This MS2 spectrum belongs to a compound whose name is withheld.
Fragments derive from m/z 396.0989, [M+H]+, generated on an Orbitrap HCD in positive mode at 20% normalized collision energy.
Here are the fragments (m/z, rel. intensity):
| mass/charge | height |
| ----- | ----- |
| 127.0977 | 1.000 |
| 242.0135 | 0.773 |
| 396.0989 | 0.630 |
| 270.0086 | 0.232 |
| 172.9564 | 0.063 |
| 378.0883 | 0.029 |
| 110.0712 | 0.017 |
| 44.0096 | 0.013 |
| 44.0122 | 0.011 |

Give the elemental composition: C17H19Cl2N5O2
Structural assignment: Cc1nnc(CNC(=O)C2CCCN2C(=O)c2cc(Cl)ccc2Cl)n1C
